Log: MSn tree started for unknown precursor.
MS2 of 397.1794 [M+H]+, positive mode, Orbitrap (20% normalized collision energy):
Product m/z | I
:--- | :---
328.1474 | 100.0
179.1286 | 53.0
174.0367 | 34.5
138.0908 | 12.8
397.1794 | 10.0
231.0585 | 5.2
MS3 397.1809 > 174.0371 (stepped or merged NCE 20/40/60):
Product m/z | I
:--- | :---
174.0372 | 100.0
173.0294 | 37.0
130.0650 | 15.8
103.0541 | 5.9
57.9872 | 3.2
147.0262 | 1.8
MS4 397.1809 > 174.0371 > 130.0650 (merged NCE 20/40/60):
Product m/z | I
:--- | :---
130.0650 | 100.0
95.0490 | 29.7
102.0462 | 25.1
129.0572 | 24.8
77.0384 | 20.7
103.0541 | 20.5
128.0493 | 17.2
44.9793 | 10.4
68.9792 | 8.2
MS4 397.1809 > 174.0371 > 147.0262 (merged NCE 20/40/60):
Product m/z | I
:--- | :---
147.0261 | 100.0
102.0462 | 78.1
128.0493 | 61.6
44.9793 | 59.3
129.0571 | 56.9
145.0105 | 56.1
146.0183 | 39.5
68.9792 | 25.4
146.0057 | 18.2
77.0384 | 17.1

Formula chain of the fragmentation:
C20H25N6OS+ -(C10H17N5O)-> C10H8NS+ -(CS)-> C9H8N+
C20H25N6OS+ -(C10H17N5O)-> C10H8NS+ -(CHN)-> C9H7S+
Candidate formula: C20H24N6OS. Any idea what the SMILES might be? O=C(CN1CCC(Cn2ccnn2)CC1)NC(c1ccccc1)c1nccs1.
